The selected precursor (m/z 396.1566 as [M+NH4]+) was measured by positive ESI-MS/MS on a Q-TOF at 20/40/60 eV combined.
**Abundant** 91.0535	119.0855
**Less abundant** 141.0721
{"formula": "C16H21F3N2O3S", "groups": "amide, sulfonamide, benzene ring, trifluoromethyl", "smiles": "Cc1ccc(CCN(CC(F)(F)F)C(=O)C2CCN(C)S2(=O)=O)cc1"}
